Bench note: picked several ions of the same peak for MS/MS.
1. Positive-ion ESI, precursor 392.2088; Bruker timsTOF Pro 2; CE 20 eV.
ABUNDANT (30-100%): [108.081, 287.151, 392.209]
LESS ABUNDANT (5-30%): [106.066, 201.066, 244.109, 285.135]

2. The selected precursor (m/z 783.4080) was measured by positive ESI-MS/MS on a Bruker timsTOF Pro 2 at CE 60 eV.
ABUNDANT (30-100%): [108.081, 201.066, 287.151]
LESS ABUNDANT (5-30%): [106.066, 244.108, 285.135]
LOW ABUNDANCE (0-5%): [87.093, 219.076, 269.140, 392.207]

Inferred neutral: 391.2015 from 392.2088 as [M+H]+, 391.2004 from 783.4080 as [2M+H]+
Determine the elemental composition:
C22H25N5O2
Assigned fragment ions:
from the [M+H]+ precursor, 287.151 C15H19N4O2+, 285.135 C15H17N4O2+, 201.066 C11H9N2O2+, 108.081 C7H10N+, 106.066 C7H8N+
Structural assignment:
COc1ccccc1-c1cc(C(=O)N2CCN(C(C)c3cccnc3)CC2)[nH]n1
